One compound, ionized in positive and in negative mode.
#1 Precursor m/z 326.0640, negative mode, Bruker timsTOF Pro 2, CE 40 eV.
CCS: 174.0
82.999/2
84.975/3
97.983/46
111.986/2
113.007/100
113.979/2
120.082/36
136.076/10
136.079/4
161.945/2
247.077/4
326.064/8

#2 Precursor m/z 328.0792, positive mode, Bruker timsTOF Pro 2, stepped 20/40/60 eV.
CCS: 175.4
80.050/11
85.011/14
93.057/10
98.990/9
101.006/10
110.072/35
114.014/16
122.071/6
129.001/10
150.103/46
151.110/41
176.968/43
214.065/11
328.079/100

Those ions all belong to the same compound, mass 327.0713 from 326.0640 as [M-H]-; 327.0719 from 328.0792 as [M+H]+.
- Formula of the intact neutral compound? C13H17N3O3S2
- Main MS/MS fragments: from the [M-H]- precursor, 120.082 C8H10N-, 113.007 C5H5OS-
- Can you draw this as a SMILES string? COc1ccsc1S(=O)(=O)Nc1cc(C2CCCC2)[nH]n1
